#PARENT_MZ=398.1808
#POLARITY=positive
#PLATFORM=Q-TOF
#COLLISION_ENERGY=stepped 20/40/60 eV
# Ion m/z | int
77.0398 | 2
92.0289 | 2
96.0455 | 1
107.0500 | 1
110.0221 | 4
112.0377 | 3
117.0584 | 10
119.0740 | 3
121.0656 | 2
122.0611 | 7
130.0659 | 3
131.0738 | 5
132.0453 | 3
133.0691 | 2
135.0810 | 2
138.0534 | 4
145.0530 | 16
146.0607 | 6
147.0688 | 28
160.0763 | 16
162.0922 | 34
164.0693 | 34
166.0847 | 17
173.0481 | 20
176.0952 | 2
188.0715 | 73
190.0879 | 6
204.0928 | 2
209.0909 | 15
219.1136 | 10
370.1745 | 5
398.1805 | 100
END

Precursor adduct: [M+H]+
Formulas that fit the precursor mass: C21H24FN5S (-0.3 ppm), C18H22F3N5O2 (+2.4 ppm), C23H25ClFN3 (+3.6 ppm), C12H27F4N5O3S (-8.9 ppm); 91 CHNOPSFCl formulas within 10 ppm
Molecular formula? C18H22F3N5O2
In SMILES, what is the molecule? COc1ccc(-n2nnc(C(=O)NCC3CCN(CC(F)(F)F)C3)c2C)cc1
